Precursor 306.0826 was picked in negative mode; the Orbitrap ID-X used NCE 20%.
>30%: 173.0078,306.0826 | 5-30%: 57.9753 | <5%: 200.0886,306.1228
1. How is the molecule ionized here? [M-H]-
2. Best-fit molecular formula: C16H13N5S
3. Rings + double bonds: 13
4. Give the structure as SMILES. c1(-c2c(C)nc3ccccn23)n[nH]c(=S)n1-c1ccccc1
